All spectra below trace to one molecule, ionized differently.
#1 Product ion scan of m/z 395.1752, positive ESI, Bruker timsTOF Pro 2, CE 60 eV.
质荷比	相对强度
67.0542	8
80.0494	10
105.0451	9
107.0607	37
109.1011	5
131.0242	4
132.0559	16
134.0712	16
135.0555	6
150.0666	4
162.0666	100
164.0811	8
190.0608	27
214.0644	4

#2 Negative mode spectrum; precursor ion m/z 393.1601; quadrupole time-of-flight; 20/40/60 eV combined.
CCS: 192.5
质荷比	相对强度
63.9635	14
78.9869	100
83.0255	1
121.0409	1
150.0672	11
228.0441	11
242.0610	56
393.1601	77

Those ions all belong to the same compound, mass 394.1679 from 395.1752 as [M+H]+; 394.1674 from 393.1601 as [M-H]-.
{"formula": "C18H26N4O4S", "fragments": "from the [M-H]- precursor, 228.0441 C8H10N3O3S-, 150.0672 C7H8N3O-, 78.9869 CH3O2S-, 63.9635 O2S-", "smiles": "CS(=O)(=O)N1CCc2c(ncn(CC(=O)NCCC3=CCCCC3)c2=O)C1"}
